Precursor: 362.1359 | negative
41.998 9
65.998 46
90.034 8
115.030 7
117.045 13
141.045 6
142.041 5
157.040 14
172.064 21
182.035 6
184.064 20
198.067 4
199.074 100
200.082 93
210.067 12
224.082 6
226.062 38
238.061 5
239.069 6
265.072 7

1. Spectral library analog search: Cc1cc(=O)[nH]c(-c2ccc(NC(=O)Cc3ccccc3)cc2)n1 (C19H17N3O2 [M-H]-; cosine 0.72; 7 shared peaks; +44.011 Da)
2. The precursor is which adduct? [M-H]-
3. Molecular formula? C18H17N7O2
4. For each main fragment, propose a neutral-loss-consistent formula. 226.062 C12H8N3O2-; 210.067 C12H8N3O-; 200.082 C11H10N3O-
5. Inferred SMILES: Cc1cc(=O)[nH]c(-c2cccc(NC(=O)c3cn(CCCC#N)nn3)c2)n1
6. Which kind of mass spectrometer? Orbitrap ID-X
7. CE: NCE 60
